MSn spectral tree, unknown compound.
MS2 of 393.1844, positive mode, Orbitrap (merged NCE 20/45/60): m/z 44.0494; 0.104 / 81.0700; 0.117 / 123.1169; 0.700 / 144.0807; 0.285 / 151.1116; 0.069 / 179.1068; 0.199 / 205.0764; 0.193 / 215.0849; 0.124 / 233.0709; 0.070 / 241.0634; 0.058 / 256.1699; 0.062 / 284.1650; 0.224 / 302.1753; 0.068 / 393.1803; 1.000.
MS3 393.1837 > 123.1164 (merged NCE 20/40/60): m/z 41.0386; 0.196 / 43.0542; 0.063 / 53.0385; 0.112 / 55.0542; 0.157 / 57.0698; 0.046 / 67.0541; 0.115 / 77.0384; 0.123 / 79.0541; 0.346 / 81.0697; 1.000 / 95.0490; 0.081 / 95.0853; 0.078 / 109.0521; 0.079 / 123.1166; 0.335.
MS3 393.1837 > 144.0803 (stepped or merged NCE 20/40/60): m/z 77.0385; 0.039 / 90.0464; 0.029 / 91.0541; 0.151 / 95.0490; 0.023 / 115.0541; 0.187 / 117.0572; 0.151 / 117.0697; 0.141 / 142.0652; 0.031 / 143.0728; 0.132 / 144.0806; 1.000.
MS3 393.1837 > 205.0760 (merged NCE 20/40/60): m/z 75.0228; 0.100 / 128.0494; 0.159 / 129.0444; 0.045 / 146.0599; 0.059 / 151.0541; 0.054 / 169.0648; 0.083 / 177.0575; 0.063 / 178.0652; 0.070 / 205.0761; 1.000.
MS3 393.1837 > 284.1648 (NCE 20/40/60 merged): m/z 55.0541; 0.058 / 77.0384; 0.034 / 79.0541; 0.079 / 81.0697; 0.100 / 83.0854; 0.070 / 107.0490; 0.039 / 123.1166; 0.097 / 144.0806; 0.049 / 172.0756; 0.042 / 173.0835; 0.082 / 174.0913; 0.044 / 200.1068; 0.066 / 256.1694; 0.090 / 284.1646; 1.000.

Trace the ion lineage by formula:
C20H29N2O4S+ -(C11H14N2O4S)-> C9H15+
C20H29N2O4S+ -(C10H19NO4S)-> C10H10N+
C20H29N2O4S+ -(C2H7NO2S)-> C18H22NO2+
Q: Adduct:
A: [M+H]+
Q: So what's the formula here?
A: C20H28N2O4S
Q: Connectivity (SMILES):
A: C12(C)CCC(C(=O)Nc3cc(S(=O)(=O)N(C)C)ccc3C)(CC1=O)C2(C)C
